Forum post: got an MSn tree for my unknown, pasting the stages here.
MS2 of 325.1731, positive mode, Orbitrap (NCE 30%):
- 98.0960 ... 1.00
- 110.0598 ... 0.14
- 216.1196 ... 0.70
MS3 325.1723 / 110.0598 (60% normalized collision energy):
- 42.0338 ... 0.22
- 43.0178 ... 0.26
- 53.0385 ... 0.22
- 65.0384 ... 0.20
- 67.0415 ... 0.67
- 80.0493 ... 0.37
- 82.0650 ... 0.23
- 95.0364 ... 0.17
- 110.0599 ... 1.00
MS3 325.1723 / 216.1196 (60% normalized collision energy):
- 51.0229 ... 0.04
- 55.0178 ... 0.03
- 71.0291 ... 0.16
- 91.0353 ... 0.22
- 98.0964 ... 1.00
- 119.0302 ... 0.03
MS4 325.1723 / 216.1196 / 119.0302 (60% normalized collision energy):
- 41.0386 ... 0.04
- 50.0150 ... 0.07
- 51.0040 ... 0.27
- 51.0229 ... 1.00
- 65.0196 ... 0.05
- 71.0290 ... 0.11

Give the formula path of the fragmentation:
C17H23F2N2O2+, minus C11H15F2NO gives C6H8NO+
C17H23F2N2O2+, minus C6H7NO gives C11H16F2NO+, minus C6H11N gives C5H5F2O+
adduct	[M+H]+
formula	C17H22F2N2O2
smiles	Cc1cnccc1OCC1CCN(C(=O)C2CC(F)(F)C2)CC1
